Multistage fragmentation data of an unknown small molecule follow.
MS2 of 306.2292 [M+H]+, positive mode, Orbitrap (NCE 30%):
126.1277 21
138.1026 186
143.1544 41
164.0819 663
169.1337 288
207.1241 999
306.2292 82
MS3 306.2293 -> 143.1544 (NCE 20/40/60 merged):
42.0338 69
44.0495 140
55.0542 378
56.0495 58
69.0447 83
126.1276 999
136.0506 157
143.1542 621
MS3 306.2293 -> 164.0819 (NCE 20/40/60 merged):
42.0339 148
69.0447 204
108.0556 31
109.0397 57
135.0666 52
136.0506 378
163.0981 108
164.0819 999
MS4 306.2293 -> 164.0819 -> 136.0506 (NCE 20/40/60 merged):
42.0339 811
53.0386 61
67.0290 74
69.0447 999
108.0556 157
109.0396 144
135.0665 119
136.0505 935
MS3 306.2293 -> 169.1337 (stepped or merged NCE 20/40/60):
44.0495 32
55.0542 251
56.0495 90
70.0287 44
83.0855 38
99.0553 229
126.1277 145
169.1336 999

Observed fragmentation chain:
C16H28N5O+ -(C8H9N3O)-> C8H19N2+
C16H28N5O+ -(C8H18N2)-> C8H10N3O+ -(C2H4)-> C6H6N3O+
C16H28N5O+ -(C7H11N3)-> C9H17N2O+
Formula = C16H27N5O
Smiles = Cc1nn2c(c1C(=O)NCCN1CCCC(C)C1)NCCC2
